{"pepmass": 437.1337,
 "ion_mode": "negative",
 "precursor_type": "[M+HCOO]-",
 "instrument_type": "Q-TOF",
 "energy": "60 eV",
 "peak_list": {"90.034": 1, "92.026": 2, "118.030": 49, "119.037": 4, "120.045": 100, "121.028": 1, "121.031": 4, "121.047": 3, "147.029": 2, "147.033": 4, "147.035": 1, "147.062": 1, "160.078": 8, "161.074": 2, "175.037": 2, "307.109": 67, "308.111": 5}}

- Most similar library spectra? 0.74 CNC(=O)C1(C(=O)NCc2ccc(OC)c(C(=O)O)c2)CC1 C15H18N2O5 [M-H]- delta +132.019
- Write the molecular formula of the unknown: C20H19F3N2O3
- Identify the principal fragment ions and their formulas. 307.109 C18H15N2O3-; 120.045 C7H6NO-; 118.030 C7H4NO-
- Write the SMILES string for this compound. O=C(NCc1ccc(OCC(F)(F)F)cc1)c1cccc(N2CCCC2=O)c1
- What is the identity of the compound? 3-(2-oxopyrrolidin-1-yl)-N-{[4-(2,2,2-trifluoroethoxy)phenyl]methyl}benzamide
